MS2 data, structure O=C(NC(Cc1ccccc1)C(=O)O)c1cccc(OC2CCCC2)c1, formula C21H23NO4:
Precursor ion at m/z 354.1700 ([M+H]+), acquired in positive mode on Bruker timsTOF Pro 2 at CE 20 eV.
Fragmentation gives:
	120.0816  5 [C8H10N+]
	121.0293  7 [C7H5O2+]
	189.0918  100 [C12H13O2+]
	308.1656  4 [C20H22NO2+]
	354.1715  4 [C21H24NO4+]
